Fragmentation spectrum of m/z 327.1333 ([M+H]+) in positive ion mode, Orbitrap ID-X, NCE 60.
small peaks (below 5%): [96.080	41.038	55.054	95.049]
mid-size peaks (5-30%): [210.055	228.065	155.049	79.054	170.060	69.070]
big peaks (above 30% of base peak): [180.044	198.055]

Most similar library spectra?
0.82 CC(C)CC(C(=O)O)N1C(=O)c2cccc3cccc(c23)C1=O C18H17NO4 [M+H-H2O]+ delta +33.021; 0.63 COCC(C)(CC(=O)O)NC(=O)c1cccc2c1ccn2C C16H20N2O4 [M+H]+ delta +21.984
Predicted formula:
C18H18N2O4
Loss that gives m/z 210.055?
C5H11NO2
Candidate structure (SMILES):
O=C(CCCCCN1C(=O)c2cccc3cccc(c23)C1=O)NO
Name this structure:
scriptaid
